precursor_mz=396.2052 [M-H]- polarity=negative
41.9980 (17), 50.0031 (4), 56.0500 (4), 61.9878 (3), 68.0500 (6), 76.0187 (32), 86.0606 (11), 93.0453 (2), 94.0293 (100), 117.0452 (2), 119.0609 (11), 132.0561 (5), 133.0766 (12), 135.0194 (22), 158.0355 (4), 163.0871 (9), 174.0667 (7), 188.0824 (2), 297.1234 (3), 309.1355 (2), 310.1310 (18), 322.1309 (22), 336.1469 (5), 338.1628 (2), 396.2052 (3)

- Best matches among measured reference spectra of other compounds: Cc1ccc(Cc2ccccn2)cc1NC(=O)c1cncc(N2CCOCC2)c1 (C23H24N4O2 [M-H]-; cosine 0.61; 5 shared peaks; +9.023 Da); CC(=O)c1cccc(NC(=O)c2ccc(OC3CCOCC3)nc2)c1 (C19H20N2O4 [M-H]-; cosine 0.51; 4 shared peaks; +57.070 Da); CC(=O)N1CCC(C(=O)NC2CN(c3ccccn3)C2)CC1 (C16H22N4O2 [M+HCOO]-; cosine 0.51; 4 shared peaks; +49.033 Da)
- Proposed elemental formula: C21H27N5O3
- Which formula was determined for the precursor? C21H26N5O3-
- Predicted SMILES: c1(N2CC(C)OC(C)C2)ccc(NC(=O)c2ccc(N3CCOCC3)nc2)cn1
- Instrument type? Orbitrap ID-X
- Which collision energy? NCE 60%
